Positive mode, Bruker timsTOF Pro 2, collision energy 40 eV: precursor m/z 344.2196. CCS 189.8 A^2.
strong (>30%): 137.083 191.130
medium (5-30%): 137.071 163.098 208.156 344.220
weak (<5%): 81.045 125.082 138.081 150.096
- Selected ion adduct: [M+H]+
- If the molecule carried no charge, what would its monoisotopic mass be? 343.2121
- Top-ranked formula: C17H25N7O
- Note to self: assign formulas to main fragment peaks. 208.156 C10H18N5+, 191.130 C10H15N4+, 163.098 C8H11N4+, 137.083 C6H9N4+, 137.071 C7H9N2O+
- Translate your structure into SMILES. C(=O)(NCC1CCCN1c1cc(NC)ncn1)c1cc(C(C)C)[nH]n1
- Annotated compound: N-({1-[6-(methylamino)pyrimidin-4-yl]pyrrolidin-2-yl}methyl)-5-(propan-2-yl)-1H-pyrazole-3-carboxamide
